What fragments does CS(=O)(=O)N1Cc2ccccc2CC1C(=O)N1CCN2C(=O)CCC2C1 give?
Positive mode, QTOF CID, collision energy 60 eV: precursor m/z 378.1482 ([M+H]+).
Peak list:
130.0656; 100 "C9H8N+" / 132.0812; 30 "C9H10N+" / 103.0543; 7 "C8H7+" / 104.0611; 4 "C8H8+" / 141.1029; 4 "C7H13N2O+" / 117.0577; 3 "C8H7N+" / 115.0545; 3 "C9H7+" / 105.0699; 2 "C8H9+"
Collision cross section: 178.8
